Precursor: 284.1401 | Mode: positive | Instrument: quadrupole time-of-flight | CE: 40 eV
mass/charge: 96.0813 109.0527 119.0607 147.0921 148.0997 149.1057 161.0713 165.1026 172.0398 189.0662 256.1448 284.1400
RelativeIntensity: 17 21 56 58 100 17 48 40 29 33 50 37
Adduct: [M+H]+
Top-ranked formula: C16H17N3O2
Substructures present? amide, phenol, benzene ring, pyrimidine
Report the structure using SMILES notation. O=C(Nc1ccc(O)cc1)c1ccnc(C2CCCC2)n1
Identified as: 2-cyclopentyl-N-(4-hydroxyphenyl)pyrimidine-4-carboxamide
